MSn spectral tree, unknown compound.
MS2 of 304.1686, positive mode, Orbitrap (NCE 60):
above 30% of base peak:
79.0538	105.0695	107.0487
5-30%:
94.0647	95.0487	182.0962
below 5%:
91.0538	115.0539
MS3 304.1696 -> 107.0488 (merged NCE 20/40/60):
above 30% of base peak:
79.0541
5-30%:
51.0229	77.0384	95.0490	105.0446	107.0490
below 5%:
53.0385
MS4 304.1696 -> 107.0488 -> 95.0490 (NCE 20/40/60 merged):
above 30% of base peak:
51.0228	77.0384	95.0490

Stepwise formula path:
C21H22NO+ -(C14H15N)-> C7H7O+ -(C)-> C6H7O+
Adduct	[M+H]+
Formula	C21H21NO
Smiles	OC(CC(Nc1ccccc1)c1ccccc1)c1ccccc1
